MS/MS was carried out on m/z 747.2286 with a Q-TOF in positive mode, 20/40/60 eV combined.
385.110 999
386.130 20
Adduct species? [2M+Na]+
Monoisotopic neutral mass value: 362.1201
Best-fit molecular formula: C20H18N4OS
Interpreted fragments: 385.110 C20H18N4NaOS+
